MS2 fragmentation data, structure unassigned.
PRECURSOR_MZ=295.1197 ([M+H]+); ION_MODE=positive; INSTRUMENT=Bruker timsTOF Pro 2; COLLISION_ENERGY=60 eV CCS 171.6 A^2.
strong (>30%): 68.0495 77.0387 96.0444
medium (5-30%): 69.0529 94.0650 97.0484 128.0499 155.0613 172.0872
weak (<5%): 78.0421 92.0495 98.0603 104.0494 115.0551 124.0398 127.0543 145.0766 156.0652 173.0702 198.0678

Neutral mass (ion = [M+H]+): 295.1197 - 1.0073 = 294.1124 Da.
Mass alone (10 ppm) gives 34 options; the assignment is C16H14N4O2, error +2.5 ppm, RDBE 12.
Assigned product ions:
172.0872 C10H10N3+, loss of C6H5NO2
155.0613 C10H7N2+, loss of C6H8N2O2
124.0398 C6H6NO2+, loss of C10H9N3
98.0603 C5H8NO+, loss of C11H7N3O
96.0444 C5H6NO+, loss of C11H9N3O
77.0387 C6H5+, loss of C10H10N4O2; phenyl
68.0495 C4H6N+, loss of C12H9N3O2
Structural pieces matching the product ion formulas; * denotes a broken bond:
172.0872 *Nc1ccc(-c2ccccc2)nn1
155.0613 *c1ccc(-c2ccccc2)nn1
124.0398 *C(=O)c1oc(C)nc1C
98.0603 *c1oc(C)nc1C
ID: Cc1nc(C)c(C(=O)Nc2ccc(-c3ccccc3)nn2)o1  FORMULA: C16H14N4O2
